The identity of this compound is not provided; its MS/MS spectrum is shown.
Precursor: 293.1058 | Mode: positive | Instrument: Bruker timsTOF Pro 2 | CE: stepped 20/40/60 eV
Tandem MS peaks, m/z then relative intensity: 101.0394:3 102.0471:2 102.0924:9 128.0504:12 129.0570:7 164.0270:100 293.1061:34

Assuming [M+H]+, what neutral mass results? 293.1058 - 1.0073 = 292.0985 Da.
Note: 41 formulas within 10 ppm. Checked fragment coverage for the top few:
C15H17ClN2O2 +2.3 ppm, 100%
C14H17N2O3P +2.9 ppm, 100%
C16H12N4O2 +8.6 ppm, 100%
On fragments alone C15H17ClN2O2 and C16H12N4O2 are a draw. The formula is C15H17ClN2O2 (+2.3 ppm, RDBE 8).
Fragment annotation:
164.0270 C9H7ClN+, loss of C6H11NO2
129.0570 C9H7N+, loss of C6H11ClNO2
128.0504 C9H6N+, loss of C6H12ClNO2
102.0924 C5H12NO+, loss of C10H6ClNO
101.0394 C8H5+, loss of C7H13ClN2O2
Which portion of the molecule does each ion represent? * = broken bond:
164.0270 *Cc1c[nH]c2cc(Cl)ccc12
129.0570 *Cc1c[nH]c2cc(*)ccc12
128.0504 *Cc1c[nH]c2cc(*)ccc12
102.0924 *NCC1CCOC1
Compound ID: 2-(6-chloro-1H-indol-3-yl)-N-[(oxolan-3-yl)methyl]acetamide; molecular formula C15H17ClN2O2; SMILES O=C(Cc1c[nH]c2cc(Cl)ccc12)NCC1CCOC1
